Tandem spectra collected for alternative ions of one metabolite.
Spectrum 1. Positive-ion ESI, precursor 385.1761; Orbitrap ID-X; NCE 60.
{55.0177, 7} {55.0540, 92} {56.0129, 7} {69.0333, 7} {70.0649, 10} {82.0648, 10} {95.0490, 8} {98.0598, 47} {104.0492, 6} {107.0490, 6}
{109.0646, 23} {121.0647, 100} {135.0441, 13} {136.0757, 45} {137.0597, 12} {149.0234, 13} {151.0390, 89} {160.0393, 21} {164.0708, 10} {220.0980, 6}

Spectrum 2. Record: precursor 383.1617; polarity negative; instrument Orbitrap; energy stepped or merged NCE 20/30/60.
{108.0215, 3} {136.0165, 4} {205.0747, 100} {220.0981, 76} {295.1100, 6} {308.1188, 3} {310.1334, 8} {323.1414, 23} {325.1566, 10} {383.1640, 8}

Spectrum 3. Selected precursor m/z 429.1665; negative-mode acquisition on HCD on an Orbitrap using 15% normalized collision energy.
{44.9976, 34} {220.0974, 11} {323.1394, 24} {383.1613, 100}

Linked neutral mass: 384.1688 from 385.1761 as [M+H]+; 384.1690 from 383.1617 as [M-H]-; 384.1683 from 429.1665 as [M+HCOO]-
{"formula": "C21H24N2O5", "fragments": "from the [M-H]- precursor, 325.1566 C19H21N2O3-, 323.1414 C19H19N2O3-, 310.1334 C18H18N2O3-, 220.0981 C12H14NO3-, 205.0747 C11H11NO3-", "smiles": "c1cc(C(=O)N2CCCC2)cc(OC)c1OCC(=O)Nc1ccc(OC)cc1"}
